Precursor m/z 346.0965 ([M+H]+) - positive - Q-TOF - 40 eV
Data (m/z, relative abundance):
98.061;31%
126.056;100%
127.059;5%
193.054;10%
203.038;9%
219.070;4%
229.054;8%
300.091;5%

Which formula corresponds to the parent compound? C17H16ClN3O3
Any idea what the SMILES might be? Cc1cnc2c(NC(=O)C(C)N3C(=O)CCC3=O)cccc2c1Cl
